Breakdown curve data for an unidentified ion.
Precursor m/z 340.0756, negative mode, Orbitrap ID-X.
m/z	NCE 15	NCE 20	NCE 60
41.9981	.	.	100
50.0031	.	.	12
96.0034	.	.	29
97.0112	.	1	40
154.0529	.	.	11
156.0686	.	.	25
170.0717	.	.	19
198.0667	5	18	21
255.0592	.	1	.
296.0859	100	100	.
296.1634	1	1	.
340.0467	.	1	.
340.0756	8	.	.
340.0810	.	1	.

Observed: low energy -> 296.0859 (C16H14N3OS-) base peak; high energy -> 41.9981 (CNO-) base peak.
Adduct: [M-H]-
Which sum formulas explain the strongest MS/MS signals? 296.0859 C16H14N3OS-, 198.0667 C11H8N3O-, 170.0717 C10H8N3-, 97.0112 C5H5S-, 96.0034 C5H4S-, 50.0031 C3N-, 41.9981 CNO-
Which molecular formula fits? C17H15N3O3S
Any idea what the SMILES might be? O=C(Cc1cccs1)NCc1cccc(-n2ccc(C(=O)O)n2)c1
